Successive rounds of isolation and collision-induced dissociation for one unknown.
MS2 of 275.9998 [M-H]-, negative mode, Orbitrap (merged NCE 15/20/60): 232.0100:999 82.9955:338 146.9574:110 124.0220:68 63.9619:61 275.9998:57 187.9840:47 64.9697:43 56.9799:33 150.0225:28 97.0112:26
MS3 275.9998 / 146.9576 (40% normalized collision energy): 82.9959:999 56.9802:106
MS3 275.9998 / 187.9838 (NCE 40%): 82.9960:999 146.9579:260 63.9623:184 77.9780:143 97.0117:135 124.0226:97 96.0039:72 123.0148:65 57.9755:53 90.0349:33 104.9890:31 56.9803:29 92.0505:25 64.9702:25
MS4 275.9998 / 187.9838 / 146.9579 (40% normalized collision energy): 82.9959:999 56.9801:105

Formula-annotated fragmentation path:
C9H10NO5S2-, minus C5H7NO3 gives C4H3O2S2-
C9H10NO5S2-, minus C3H4O3 gives C6H6NO2S2-, minus C2H3N gives C4H3O2S2-
Formula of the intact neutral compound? C9H11NO5S2. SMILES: C(=O)(O)c1cc(S(=O)(=O)N2CCOCC2)cs1.
